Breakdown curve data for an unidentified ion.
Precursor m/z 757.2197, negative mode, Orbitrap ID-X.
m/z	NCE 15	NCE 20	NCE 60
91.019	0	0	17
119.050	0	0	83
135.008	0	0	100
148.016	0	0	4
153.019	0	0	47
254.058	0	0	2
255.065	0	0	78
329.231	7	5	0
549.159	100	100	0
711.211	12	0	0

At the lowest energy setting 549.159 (C26H29O13-) is the base peak; at the highest, 135.008 (C7H3O3-) is.
{"adduct": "[M+HCOO]-", "fragments": "711.211 C32H39O18-, 549.159 C26H29O13-, 255.065 C15H11O4-, 153.019 C7H5O4-, 135.008 C7H3O3-, 119.050 C8H7O-, 91.019 C6H3O-", "formula": "C32H40O18", "name": "Glucoquiritin apioside", "smiles": "O=C1CC(c2ccc(OC3OC(CO)C(O)C(O)C3OC3OCC(O)(CO)C3O)cc2)Oc2cc(OC3OC(CO)C(O)C(O)C3O)ccc21"}
